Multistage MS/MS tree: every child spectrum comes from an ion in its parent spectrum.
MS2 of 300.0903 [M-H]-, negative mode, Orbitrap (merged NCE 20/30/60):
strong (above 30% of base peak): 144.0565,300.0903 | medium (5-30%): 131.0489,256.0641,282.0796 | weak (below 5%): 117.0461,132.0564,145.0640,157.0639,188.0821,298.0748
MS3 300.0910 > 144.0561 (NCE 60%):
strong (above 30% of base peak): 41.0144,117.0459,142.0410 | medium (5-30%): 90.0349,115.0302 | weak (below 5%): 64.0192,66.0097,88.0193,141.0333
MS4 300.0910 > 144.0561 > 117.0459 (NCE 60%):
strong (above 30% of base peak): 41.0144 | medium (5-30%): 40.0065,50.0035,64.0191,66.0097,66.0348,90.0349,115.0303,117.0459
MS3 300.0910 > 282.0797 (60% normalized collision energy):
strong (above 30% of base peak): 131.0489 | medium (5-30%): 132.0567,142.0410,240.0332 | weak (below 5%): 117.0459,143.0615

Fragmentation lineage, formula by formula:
C16H15ClN3O- -(C8H9ClO)-> C8H6N3- -(CHN)-> C7H5N2-
C16H15ClN3O- -(H2O)-> C16H13ClN3-
Q: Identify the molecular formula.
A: C16H16ClN3O
Q: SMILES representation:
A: OCCNc1nc2ccccc2n1Cc1cccc(Cl)c1
